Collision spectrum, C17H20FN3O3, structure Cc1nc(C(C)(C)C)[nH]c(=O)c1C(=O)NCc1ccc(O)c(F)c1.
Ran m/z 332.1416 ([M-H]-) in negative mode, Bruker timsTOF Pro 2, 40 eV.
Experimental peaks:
165.103 100 C9H13N2O-
208.109 79 C10H14N3O2-
190.098 16 C10H12N3O-
191.082 5 C10H11N2O2-
123.057 3
109.040 3 C5H5N2O-
122.049 2
Ion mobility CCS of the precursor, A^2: 187.0
